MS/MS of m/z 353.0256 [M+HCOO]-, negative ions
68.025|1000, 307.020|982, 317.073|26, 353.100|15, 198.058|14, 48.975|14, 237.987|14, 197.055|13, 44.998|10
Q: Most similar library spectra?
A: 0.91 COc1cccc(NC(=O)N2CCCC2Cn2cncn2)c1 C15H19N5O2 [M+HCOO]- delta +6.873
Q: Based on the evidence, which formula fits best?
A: C12H13BrN4O
Q: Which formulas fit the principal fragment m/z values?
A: 307.020 C12H12BrN4O-, 68.025 C2H2N3-
Q: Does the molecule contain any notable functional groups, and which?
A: amide, benzene ring, aryl bromide
Q: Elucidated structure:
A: c1ncn(C(C)CC(=O)Nc2ccc(Br)cc2)n1
Q: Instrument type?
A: Orbitrap ID-X
Q: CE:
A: merged NCE 15/20/60
